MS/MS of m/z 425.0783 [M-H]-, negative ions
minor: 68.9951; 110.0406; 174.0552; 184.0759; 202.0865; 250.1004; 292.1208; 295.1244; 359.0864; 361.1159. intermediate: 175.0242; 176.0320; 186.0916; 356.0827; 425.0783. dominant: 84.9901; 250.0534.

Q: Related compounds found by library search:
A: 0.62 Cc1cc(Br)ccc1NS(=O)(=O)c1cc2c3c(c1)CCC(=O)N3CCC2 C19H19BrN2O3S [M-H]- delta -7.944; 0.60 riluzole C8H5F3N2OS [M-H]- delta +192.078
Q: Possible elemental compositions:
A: C19H17F3N2O4S (-1.3 ppm), C15H23ClN2O8S (-1.8 ppm), C12H14F4N8O3S (+2.4 ppm); 147 CHNOPSFCl formulas within 5 ppm
Q: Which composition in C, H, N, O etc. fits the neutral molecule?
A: C19H17F3N2O4S
Q: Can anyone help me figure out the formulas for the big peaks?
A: 356.0827 C18H16N2O4S-; 250.0534 C12H12NO3S-; 186.0916 C12H12NO-; 184.0759 C12H10NO-; 84.9901 CF3O-
Q: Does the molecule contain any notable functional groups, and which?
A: lactam, aniline nitrogen, sulfonamide, benzene ring, trifluoromethyl
Q: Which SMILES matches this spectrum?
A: O=C1CCc2cc(S(=O)(=O)Nc3ccc(OC(F)(F)F)cc3)cc3c2N1CCC3
Q: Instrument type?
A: Orbitrap ID-X
Q: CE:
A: NCE 60%
